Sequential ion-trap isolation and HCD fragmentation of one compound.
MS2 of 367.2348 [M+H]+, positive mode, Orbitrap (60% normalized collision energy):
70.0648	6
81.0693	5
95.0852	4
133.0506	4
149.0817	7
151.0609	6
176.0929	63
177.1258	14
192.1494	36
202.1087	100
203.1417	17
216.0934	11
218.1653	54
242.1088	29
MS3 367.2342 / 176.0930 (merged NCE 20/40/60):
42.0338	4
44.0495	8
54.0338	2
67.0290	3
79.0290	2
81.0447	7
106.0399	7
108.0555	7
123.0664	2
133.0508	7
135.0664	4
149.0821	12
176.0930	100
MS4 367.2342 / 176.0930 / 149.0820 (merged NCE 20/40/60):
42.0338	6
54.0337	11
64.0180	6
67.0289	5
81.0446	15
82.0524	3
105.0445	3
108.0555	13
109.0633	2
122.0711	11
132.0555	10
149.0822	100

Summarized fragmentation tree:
C19H27N8+, minus C11H17N3 gives C8H10N5+, minus CHN gives C7H9N4+
1. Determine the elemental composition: C19H26N8
2. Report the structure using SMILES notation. Cc1nc(N2CCN(c3ncnc4ncn(C)c34)CC2)cc(C(C)(C)C)n1
